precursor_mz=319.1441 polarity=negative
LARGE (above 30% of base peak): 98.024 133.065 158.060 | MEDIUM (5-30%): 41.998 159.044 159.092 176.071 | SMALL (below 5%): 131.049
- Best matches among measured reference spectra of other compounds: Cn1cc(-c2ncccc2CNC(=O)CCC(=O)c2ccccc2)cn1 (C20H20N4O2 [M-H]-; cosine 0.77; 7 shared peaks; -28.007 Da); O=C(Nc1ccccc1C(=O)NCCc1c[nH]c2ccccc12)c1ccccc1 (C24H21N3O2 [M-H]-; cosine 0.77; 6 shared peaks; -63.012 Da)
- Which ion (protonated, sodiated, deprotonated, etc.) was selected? [M-H]-
- Candidate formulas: C17H24ClF3 (-1.5 ppm), C20H20N2O2 (-3.4 ppm), C11H22FN6O2P (-3.8 ppm), C12H22ClFN6O (-4.3 ppm); 17 CHNOPSFCl formulas within 5 ppm
- Which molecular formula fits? C20H20N2O2
- Assign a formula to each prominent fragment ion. 158.060 C10H8NO-, 133.065 C9H9O-, 98.024 C4H4NO2-
- Which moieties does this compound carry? amide; ketone; benzene ring; indole
- Give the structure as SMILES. O=C(CCC(=O)c1ccccc1)NCCc1c[nH]c2ccccc12
- Instrument: Orbitrap ID-X
- Energy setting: NCE 45
